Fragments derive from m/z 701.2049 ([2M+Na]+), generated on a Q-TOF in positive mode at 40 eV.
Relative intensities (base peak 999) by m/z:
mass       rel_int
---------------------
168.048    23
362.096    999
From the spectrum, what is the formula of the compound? C15H21N3O2S2
What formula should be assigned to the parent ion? C30H42N6NaO4S4+
SMILES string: Cc1sc2nc(CSCC(=O)NC(C)(C)C)[nH]c(=O)c2c1C
Name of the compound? N-tert-butyl-2-[({5,6-dimethyl-4-oxo-3H,4H-thieno[2,3-d]pyrimidin-2-yl}methyl)sulfanyl]acetamide
